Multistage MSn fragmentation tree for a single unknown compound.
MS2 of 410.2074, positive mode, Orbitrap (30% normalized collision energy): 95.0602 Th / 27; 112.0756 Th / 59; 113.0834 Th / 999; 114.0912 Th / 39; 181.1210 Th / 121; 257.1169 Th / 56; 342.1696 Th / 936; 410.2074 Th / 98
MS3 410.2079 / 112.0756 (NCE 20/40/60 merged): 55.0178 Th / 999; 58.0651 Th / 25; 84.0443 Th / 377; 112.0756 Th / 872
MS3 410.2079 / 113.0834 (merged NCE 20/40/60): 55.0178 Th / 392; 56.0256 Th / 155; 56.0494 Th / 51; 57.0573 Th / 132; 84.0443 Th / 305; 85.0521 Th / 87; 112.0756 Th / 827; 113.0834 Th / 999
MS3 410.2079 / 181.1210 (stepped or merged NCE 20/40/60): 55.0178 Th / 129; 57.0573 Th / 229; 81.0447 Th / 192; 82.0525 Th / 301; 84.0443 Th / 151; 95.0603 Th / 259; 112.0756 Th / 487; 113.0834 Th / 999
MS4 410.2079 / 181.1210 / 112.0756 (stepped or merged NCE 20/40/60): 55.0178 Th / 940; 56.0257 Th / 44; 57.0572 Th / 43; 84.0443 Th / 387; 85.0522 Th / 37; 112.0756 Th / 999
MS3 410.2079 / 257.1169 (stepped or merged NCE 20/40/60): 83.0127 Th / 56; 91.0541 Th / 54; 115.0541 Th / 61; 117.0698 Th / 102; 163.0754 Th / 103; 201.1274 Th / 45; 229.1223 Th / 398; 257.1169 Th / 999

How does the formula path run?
C23H28N3O4+, minus C17H18N2O3 gives C6H10NO+
C23H28N3O4+, minus C17H17N2O3 gives C6H11NO+
C23H28N3O4+, minus C14H13O3 gives C9H15N3O+, minus C3H5N2 gives C6H10NO+
C23H28N3O4+, minus C7H11N3O gives C16H17O3+
adduct: [M+H]+
formula: C23H27N3O4
smiles: c12oc(=O)c3c(c1ccc(OC(C)C(=O)NCCCn1ccnc1)c2C)CCCC3
name: N-[3-(1H-imidazol-1-yl)propyl]-2-[(4-methyl-6-oxo-7,8,9,10-tetrahydro-6H-benzo[c]chromen-3-yl)oxy]propanamide
